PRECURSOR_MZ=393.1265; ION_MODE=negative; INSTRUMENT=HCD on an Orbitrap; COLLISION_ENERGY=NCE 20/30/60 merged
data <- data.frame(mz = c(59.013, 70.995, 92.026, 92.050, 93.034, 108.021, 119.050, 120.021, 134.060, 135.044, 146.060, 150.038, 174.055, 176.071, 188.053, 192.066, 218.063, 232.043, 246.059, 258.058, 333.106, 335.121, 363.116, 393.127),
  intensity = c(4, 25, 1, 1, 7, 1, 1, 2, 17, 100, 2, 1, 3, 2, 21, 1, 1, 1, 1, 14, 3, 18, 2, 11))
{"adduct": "[M-H]-", "formula": "C22H22N2O3S", "smiles": "CC(=O)c1ccc(OCC(=O)NCc2sc(-c3ccccc3C)nc2C)cc1"}
